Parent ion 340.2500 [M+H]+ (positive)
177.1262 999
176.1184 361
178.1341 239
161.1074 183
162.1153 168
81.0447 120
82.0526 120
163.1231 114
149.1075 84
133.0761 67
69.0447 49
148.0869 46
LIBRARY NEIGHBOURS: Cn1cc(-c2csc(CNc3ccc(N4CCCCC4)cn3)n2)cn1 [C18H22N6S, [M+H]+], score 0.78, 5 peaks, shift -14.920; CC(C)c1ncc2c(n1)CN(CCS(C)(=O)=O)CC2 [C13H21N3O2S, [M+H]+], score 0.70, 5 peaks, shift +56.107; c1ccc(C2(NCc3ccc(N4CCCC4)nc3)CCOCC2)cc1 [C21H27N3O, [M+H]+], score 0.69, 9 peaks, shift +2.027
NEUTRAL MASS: 339.2423
CANDIDATE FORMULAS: C20H29N5 (+1.3 ppm), C16H34FNO5 (+1.8 ppm), C12H33N7O2S (+3.2 ppm); 5 CHNOPSFCl formulas within 5 ppm
FORMULA: C20H29N5
FRAGMENTS: 178.1341 C10H16N3+; 177.1262 C10H15N3+; 176.1184 C10H14N3+
SMILES: c1cc(CNC(c2ncc[nH]2)C2CCCCC2)cc(N2CCCC2)n1
INSTRUMENT: Orbitrap ID-X
COLLISION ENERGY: 60% (normalized)
